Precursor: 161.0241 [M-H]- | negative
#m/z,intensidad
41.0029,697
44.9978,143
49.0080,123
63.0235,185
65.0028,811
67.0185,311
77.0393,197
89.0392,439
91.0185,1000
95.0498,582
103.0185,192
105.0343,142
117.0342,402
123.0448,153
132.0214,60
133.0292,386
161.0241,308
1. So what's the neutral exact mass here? 162.0317
2. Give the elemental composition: C9H6O3
3. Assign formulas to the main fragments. 133.0292 C8H5O2-, 117.0342 C8H5O-
4. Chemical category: Organoheterocyclic compounds > Benzopyrans > 1-benzopyrans
5. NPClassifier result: Polyketides; Chromanes; Chromones
6. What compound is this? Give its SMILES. O=c1ccoc2cc(O)ccc12
7. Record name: 7-Hydroxy-4-benzopyrone
8. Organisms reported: Phlojodicarpus villosus
9. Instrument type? Orbitrap ID-X
10. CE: NCE 60%
